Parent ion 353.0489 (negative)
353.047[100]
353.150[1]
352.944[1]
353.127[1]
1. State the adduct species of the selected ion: [M-H]-
2. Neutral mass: 354.0562
3. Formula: C19H14O5S
4. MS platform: Orbitrap ID-X
5. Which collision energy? 20% (normalized)
